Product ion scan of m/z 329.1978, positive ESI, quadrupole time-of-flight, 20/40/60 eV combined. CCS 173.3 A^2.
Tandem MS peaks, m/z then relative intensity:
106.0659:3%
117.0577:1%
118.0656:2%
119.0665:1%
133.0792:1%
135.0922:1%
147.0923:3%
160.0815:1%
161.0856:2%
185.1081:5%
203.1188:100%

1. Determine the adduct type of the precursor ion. [M+H]+
2. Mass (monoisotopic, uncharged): 328.1899
3. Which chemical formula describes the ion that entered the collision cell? C18H25N4O2+
4. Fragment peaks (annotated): 203.1188 C12H15N2O+, 185.1081 C12H13N2+, 147.0923 C9H11N2+
5. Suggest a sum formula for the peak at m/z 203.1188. C12H15N2O+
6. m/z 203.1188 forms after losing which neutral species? C6H10N2O
7. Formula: C18H24N4O2
8. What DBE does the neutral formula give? 9
9. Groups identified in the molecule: lactam; aniline nitrogen; benzene ring
10. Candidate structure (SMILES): CC(Nc1cccc(N2CCCC2=O)c1)c1nc(C(C)(C)C)no1
